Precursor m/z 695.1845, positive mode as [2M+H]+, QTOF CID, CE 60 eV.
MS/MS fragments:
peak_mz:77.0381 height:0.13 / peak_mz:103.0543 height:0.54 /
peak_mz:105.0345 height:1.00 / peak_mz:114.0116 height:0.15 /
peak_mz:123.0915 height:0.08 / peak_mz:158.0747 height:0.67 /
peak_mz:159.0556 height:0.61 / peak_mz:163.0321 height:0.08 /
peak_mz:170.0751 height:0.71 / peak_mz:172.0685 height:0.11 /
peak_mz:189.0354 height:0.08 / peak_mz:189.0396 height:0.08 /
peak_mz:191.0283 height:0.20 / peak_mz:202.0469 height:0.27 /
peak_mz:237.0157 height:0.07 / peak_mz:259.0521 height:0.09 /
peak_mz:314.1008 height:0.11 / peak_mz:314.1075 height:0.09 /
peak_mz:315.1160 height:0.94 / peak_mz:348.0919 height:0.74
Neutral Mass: 347.0875
Formula: C15H17N5OS2
Fragments: 202.0469 C7H12N3S2+; 159.0556 C9H7N2O+; 158.0747 C6H12N3S+
Groups: thioether, benzene ring
Smiles: CC(C)CNc1nnc(SCc2nnc(-c3ccccc3)o2)s1
